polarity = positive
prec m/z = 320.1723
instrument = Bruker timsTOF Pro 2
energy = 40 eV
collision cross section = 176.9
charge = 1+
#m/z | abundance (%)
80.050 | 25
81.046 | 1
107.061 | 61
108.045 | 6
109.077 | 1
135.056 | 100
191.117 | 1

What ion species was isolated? [M+H]+. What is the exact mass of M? 319.1644. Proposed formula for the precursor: C15H22N5O3+. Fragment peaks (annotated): 135.056 C7H7N2O+, 107.061 C6H7N2+. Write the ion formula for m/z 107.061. C6H7N2+. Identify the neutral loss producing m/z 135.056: C8H15N3O2. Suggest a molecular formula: C15H21N5O3. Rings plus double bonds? 8. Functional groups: amide, pyrazole. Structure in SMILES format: C(C)C(C)n1ncc(C(=O)N(C)Cc2noc(O)n2)c1C1CC1.
